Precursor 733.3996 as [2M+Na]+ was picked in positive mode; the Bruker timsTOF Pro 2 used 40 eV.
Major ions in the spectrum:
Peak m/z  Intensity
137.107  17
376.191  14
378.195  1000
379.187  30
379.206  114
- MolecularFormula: C21H26FN3O
- Annotation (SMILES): CC1CCN(C(=O)C2CCN(c3nccc4ccc(F)cc34)CC2)CC1
